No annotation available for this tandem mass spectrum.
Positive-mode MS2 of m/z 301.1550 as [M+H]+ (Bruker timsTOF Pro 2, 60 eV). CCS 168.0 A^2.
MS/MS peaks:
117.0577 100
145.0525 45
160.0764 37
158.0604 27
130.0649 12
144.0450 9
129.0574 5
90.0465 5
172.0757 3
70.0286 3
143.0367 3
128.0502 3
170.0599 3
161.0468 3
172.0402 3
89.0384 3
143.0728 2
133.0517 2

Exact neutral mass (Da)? 300.1474
Formula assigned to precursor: C17H21N2O3+
Major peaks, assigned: 160.0764 C10H10NO+; 158.0604 C10H8NO+; 145.0525 C9H7NO+; 144.0450 C9H6NO+; 130.0649 C9H8N+; 129.0574 C9H7N+; 117.0577 C8H7N+; 70.0286 C3H4NO+
m/z 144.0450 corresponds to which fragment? C9H6NO+
What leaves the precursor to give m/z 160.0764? C7H11NO2
Formula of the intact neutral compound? C17H20N2O3
Rings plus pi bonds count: 9
What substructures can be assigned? amide; methoxy; benzene ring; pyridine
Candidate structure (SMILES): COc1cnc2ccccc2c1C(=O)N1CCOCCC1C
